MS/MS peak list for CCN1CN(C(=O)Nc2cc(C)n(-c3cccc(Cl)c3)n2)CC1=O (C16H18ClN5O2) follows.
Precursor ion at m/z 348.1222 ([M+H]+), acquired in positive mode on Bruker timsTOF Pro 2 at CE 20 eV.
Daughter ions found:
115.087:3[C5H11N2O+] 234.044:22[C11H9ClN3O+] 263.070:100[C12H12ClN4O+] 291.064:50[C13H12ClN4O2+] 348.122:10[C16H19ClN5O2+]
